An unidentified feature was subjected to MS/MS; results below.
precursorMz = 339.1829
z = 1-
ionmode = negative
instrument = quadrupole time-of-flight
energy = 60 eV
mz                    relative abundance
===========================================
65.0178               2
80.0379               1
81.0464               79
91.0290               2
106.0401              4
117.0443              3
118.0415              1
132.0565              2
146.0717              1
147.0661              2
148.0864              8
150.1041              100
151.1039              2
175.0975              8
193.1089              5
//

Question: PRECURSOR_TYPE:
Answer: [M-H]-
Question: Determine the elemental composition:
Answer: C19H24N4O2
Question: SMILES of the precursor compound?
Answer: Cc1ccc(CCC(=O)N2CCCC(c3cc(C(N)=O)[nH]n3)C2)cc1
